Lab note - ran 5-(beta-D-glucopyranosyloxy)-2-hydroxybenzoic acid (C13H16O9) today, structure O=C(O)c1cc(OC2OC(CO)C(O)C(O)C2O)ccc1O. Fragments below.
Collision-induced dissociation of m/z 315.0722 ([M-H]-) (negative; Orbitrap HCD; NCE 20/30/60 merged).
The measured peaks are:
<mz>108.022 109.029 151.040 152.012 153.019 163.040 165.019 315.070</mz>
<intensity>100 16 2 59 30 2 2 79</intensity>
<ion>"C6H4O2-" "C6H5O2-" "C8H7O3-" "C7H4O4-" "C7H5O4-" "C9H7O3-" "C8H5O4-" ""</ion>
